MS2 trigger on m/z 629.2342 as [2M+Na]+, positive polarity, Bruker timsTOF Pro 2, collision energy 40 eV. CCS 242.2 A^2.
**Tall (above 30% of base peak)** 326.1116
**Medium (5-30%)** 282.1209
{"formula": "C15H17N3O4", "groups": "amide, benzene ring, pyrrolidine", "smiles": "Cc1nn(CC(=O)N2CCC(Oc3ccccc3)C2)c(=O)o1"}
